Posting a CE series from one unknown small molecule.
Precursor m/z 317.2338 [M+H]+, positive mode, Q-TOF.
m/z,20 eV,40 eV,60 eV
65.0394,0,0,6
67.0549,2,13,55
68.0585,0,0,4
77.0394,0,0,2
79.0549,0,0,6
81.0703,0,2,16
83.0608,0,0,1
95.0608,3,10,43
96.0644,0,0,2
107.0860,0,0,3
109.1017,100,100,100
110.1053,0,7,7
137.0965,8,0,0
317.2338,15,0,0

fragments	109.1017 C8H13+; 95.0608 C5H7N2+; 81.0703 C6H9+; 67.0549 C5H7+
formula	C18H28N4O
smiles	C1CN(Cc2ccnn2C)CCN1C(=O)C1(C)CC2CCC1C2
